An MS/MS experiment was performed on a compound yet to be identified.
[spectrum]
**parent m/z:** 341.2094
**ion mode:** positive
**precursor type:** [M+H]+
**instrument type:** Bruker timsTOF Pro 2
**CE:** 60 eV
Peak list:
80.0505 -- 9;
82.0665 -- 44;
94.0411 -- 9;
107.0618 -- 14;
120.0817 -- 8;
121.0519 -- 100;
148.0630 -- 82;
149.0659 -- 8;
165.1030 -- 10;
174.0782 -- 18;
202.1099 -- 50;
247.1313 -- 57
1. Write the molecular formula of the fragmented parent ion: C18H25N6O+
2. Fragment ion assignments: 247.1313 C11H15N6O+, 202.1099 C10H12N5+, 148.0630 C6H6N5+, 121.0519 C5H5N4+, 82.0665 C5H8N+
3. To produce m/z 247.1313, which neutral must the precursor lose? C7H10
4. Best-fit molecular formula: C18H24N6O
5. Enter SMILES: c12ccc(N3CCC(C(=O)NC(C4CC4)C4CC4)CC3)nn1cnn2
6. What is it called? N-(dicyclopropylmethyl)-1-{[1,2,4]triazolo[4,3-b]pyridazin-6-yl}piperidine-4-carboxamide
